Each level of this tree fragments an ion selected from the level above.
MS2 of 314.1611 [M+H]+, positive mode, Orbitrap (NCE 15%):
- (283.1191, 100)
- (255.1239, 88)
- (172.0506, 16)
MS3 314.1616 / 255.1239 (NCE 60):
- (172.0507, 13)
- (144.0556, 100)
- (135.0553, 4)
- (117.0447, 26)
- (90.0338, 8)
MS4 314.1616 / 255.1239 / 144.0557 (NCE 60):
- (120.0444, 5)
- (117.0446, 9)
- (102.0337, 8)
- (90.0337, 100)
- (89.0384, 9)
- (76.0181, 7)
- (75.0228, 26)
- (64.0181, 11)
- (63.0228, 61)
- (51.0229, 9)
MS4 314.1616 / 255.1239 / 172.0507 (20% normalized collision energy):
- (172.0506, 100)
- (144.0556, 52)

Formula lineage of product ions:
C16H20N5O2+, minus C2H5NO gives C14H15N4O+, minus C6H9NO gives C8H6N3+
C16H20N5O2+, minus C2H5NO gives C14H15N4O+, minus C5H9N gives C9H6N3O+
Formula: C16H19N5O2
Smiles: C1CCN(C(=O)c2cccc(-c3ncn[nH]3)c2)C(C(=O)NC)C1
